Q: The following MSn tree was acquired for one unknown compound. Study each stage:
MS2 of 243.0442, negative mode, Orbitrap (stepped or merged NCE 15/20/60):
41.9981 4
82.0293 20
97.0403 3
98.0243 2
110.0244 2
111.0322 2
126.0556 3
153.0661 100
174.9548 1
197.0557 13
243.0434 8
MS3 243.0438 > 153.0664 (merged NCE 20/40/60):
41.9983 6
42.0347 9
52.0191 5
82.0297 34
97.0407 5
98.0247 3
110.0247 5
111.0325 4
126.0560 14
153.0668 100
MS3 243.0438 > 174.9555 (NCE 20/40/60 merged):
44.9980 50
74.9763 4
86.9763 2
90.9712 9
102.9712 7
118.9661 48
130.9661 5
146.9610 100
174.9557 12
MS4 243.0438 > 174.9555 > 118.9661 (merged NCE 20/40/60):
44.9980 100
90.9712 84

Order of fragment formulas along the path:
C9H11N2O4S- -(C2H2O2S)-> C7H9N2O2-
Question: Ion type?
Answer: [M-H]-
Question: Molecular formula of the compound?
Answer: C9H12N2O4S
Question: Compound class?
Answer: Amino acids, peptides, and analogues
Question: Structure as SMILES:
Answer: O=C1CCC(C(=O)N2CSCC2C(=O)O)N1
Question: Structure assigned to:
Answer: Pidotimod
